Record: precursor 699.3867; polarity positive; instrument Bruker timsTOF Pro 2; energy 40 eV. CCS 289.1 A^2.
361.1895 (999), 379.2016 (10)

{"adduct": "[2M+Na]+", "formula": "C21H26N2O2", "rdbe": "10"}
